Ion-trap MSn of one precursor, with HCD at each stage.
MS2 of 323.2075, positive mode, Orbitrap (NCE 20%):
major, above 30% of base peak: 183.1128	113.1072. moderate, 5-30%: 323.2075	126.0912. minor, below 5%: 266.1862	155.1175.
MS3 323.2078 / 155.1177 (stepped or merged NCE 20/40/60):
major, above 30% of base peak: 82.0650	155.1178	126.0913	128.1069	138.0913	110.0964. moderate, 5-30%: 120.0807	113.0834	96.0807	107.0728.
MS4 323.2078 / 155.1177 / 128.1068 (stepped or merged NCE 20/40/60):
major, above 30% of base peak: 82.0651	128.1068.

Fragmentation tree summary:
C16H27N4O3+, minus C8H12N2O2 gives C8H15N2O+, minus CHN gives C7H14NO+
ADDUCT	[M+H]+
FORMULA	C16H26N4O3
SMILES	C(CC(C)C)c1noc(CNC2C(=O)NCC23CCOCC3)n1
